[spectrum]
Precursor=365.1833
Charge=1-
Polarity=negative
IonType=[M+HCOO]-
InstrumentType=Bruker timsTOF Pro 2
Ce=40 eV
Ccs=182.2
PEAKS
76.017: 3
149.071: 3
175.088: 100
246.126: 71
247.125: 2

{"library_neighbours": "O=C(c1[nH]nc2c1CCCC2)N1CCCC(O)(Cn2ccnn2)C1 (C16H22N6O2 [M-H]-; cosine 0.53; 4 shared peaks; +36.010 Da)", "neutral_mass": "320.1848", "candidate_formulas": "C16H24N4O3 (+0.8 ppm), C14H26F2N4S (+1.5 ppm), C12H20N10O (+9.2 ppm); 19 CHNOPSFCl formulas within 10 ppm", "formula": "C16H24N4O3", "rdbe": "7", "groups": "amide; alcohol; pyridine; piperidine", "smiles": "CCNC(=O)c1ccc(N2CCCC(O)(CC(=O)NC)C2)nc1"}
